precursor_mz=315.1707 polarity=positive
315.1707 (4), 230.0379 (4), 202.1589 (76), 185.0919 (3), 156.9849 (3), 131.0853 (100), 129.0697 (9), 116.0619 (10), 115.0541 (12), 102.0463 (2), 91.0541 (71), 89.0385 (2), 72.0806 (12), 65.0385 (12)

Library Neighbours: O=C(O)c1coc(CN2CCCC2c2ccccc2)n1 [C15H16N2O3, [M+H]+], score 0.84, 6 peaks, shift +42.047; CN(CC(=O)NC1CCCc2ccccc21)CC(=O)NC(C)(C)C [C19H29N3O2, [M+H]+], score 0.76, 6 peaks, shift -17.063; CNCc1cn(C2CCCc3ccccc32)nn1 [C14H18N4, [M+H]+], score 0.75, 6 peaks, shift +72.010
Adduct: [M+H]+
Candidate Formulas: C18H22N2O3 (+1.2 ppm), C11H28ClN4O2P (-1.3 ppm), C15H26ClF3O (+3.2 ppm), C13H23ClN6O (+3.9 ppm), C8H23FN8O2S (-4.6 ppm); 19 CHNOPSFCl formulas within 5 ppm
Formula: C18H22N2O3
Groups: carboxylic acid; tertiary amine; benzene ring
Smiles: C(=O)(O)c1coc(CN(CCC)C2CCc3ccccc3C2)n1
Instrument: Orbitrap ID-X, MSn scans merged into one pseudo-MS2
Collision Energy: stepped or merged NCE 20/30/40/60
